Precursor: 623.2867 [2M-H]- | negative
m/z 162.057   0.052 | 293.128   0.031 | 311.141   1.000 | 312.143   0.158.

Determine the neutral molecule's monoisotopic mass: 312.1474. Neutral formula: C18H20N2O3. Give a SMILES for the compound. O=C(NCCc1cccc(O)c1)NC1c2ccccc2CC1O. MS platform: Bruker timsTOF Pro 2. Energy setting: 20 eV. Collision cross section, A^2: 233.2.
